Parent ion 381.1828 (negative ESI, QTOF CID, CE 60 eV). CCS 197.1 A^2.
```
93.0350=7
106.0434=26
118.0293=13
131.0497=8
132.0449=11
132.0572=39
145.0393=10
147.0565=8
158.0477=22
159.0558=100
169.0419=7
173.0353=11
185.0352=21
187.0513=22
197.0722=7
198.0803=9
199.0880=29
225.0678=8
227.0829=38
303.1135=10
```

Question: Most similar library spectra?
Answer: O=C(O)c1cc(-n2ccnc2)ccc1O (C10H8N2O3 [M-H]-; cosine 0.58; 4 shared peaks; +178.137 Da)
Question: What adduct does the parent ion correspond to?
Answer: [M-H]-
Question: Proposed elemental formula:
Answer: C22H26N2O4
Question: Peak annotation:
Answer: 227.0829 C13H11N2O2-, 159.0558 C9H7N2O-, 132.0572 C9H8O-
Question: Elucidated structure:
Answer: COC(=O)Nc1cccc(C(=O)N2CCC(Cc3ccc(OC)cc3)CC2)c1
